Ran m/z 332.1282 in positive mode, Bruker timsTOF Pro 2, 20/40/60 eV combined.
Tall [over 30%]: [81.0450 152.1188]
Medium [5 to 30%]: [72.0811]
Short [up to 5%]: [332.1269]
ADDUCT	[M+H]+
FORMULA	C16H18ClN5O
PRECURSOR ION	C16H19ClN5O+
FRAGMENTS	152.1188 C8H14N3+, 81.0450 C4H5N2+, 72.0811 C4H10N+
SMILES	c1cc(CN(CCC)Cc2nnc(-c3ccccc3Cl)o2)n[nH]1
NAME	{[5-(2-chlorophenyl)-1,3,4-oxadiazol-2-yl]methyl}(propyl)[(1H-pyrazol-3-yl)methyl]amine
